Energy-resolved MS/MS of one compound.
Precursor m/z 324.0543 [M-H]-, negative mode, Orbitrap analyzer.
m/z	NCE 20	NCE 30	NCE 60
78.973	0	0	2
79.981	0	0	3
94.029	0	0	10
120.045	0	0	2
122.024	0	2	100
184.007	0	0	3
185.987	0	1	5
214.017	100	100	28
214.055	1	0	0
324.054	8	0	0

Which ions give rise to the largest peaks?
214.017 C8H8NO4S-; 94.029 C5H4NO-
Give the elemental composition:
C14H15NO6S
SMILES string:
C1COc2ccc(S(=O)(=O)NC3C=CC(C(=O)O)C3)cc2O1
